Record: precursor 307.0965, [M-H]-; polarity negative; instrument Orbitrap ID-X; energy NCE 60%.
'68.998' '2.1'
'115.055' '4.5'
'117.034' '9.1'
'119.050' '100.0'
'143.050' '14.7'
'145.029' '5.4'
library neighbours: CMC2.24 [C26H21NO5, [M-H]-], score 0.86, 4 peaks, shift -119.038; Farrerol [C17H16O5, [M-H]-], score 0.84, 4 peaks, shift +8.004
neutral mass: 308.1049
candidate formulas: C14H17ClN4O2 (-0.7 ppm), C9H17ClF4N4O (+3.5 ppm), C19H16O4 (-3.5 ppm); 28 CHNOPSFCl formulas within 5 ppm
formula: C19H16O4
rdbe: 12
class: Linear diarylheptanoids
smiles: c1cc(O)ccc1C=CC(=O)CC(=O)C=Cc1ccc(O)cc1
name: Bisdemethoxycurcumin
